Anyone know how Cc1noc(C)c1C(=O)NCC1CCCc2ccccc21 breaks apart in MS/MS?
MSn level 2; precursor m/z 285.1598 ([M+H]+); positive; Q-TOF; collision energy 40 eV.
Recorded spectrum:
+++ [over 30%]: [91.055 [C7H7+] / 117.071 [C9H9+] / 145.102 [C11H13+]]
++ [5 to 30%]: [82.030 [C4H4NO+] / 103.055 [C8H7+] / 105.071 [C8H9+] / 115.055 [C9H7+] / 116.062 [C9H8+] / 124.040 [C6H6NO2+] / 129.070 [C10H9+] / 130.079 [C10H10+] / 143.086 [C11H11+]]
+ [up to 5%]: [128.063 [C10H8+]]
